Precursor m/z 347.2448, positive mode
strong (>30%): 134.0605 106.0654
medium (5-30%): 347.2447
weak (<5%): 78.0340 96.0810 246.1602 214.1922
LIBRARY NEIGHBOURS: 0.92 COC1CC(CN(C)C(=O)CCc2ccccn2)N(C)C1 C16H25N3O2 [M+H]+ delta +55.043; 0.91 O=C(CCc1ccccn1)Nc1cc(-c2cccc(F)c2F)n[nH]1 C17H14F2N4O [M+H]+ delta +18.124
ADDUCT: [M+H]+
FORMULA: C19H30N4O2
SMILES: CCN(CC)C(=O)CN1CCC(NC(=O)CCc2ccccn2)CC1
INSTRUMENT: Bruker timsTOF Pro 2
COLLISION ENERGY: stepped 20/40/60 eV
CCS: 189.5
